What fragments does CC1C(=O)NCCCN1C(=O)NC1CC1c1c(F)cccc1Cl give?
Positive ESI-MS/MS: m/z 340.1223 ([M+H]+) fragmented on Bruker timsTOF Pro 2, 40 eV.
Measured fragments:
[127.087,1.00]
[84.082,0.18]
[86.061,0.15]
[269.086,0.12]
[169.022,0.11]
[134.054,0.09]
[101.108,0.09]
[239.075,0.05]
[133.045,0.05]
[143.007,0.04]
[212.028,0.04]
[186.049,0.03]
